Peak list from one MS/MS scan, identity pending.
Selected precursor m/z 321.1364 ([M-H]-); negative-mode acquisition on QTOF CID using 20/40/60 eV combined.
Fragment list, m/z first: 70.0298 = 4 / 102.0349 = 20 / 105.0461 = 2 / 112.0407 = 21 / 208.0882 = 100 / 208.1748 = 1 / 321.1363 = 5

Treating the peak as [M-H]- leaves a neutral of 321.1364 + 1.0073 = 322.1437 Da.
For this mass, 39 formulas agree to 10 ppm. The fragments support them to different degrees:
C9H20FN8O2P +1.8 ppm, 99%
C18H18N4O2 +2.2 ppm, 99%
C16H23N2O3P -3.0 ppm, 99%
C17H23ClN2O2 -3.5 ppm, 99%
C11H15FN10O +7.0 ppm, 99%
Equal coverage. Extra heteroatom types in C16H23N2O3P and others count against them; C18H18N4O2 stands (+2.2 ppm, RDBE 12).
With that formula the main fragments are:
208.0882 C13H10N3-, loss of C5H7NO2
112.0407 C5H6NO2-, loss of C13H11N3
102.0349 C7H4N-, loss of C11H13N3O2
70.0298 C3H4NO-, loss of C15H13N3O
Which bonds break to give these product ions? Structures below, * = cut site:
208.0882 *Nc1ccc(-n2ncc3ccccc32)cc1
112.0407 *C(=O)CCCC(N)=O
70.0298 *CCC(N)=O
Pretty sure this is c1nn(-c2ccc(NC(=O)CCCC(N)=O)cc2)c2ccccc12 - formula checks out as C18H18N4O2.
